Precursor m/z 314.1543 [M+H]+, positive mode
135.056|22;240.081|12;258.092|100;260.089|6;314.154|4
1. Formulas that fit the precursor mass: C14H23N3O3S (+3.2 ppm), C17H19F4N (+5.3 ppm), C9H21F2N7OS (-8.3 ppm); 33 CHNOPSFCl formulas within 10 ppm
2. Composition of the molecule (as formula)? C14H23N3O3S
3. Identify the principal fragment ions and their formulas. 258.092 C10H16N3O3S+; 240.081 C10H14N3O2S+; 135.056 C7H7N2O+
4. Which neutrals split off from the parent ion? C4H8 (butene) to 258.092
5. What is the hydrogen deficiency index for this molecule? 5
6. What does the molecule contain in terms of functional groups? amide; sulfone; pyrazole
7. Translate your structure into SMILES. CC(C)(C)n1nc(C(=O)NCCS(C)(=O)=O)cc1C1CC1
8. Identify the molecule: 1-tert-butyl-5-cyclopropyl-N-(2-methanesulfonylethyl)-1H-pyrazole-3-carboxamide
9. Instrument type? Bruker timsTOF Pro 2
10. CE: 20 eV
11. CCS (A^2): 174.2
